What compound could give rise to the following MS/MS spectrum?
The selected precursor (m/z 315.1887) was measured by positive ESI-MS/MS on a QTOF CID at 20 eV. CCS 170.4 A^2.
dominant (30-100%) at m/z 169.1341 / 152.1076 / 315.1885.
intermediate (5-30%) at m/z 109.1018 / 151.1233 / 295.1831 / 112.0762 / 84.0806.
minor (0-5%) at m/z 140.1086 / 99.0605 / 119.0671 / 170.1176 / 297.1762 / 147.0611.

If [M+H]+ is correct, the neutral compound is 315.1887 - 1.0073 = 314.1814 Da.
Formula: C16H24F2N2O2, +2.7 ppm, RDBE 5 (one of 23 candidates at 10 ppm).
Key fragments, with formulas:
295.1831 C16H24FN2O2+, loss of hydrogen fluoride (FH)
169.1341 C9H17N2O+, loss of C7H8F2O
151.1233 C9H15N2+, loss of C7H10F2O2
119.0671 C6H9F2+, loss of C10H16N2O2
109.1018 C8H13+, loss of C8H12F2N2O2
99.0605 C6H8F+, loss of C10H17FN2O2
Which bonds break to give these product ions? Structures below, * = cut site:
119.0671 *C1CCCC(F)(F)C1
Best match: CC(C)(C)C1OCCC1c1noc(C2CCCC(F)(F)C2)n1 [C16H24F2N2O2]
Closely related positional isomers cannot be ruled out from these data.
